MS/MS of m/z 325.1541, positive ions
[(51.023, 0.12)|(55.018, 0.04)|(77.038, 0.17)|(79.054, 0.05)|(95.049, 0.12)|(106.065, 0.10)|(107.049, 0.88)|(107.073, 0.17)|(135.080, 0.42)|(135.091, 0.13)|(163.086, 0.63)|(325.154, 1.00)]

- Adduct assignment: [M+H]+
- Formula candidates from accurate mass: C17H22F2N2S (-1.1 ppm), C11H21F5N2O3 (-1.3 ppm), C19H20N2O3 (-1.8 ppm), C12H26ClN4O2P (-4.2 ppm), C14H23F3N2OS (-4.6 ppm); 22 CHNOPSFCl formulas within 5 ppm
- Which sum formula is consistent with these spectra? C19H20N2O3
- MS2 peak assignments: 163.086 C9H11N2O+, 135.080 C9H11O+, 107.049 C7H7O+
- Any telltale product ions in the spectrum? 107.049 = hydroxybenzyl, 77.038 = phenyl
- Predicted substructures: amide; lactam; benzene ring
- Canonical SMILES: CCOc1ccc(CC(=O)Nc2ccc3c(c2)CC(=O)N3C)cc1
- MS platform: Orbitrap ID-X, MSn scans merged into one pseudo-MS2
- CE: stepped or merged NCE 20/40/45/60
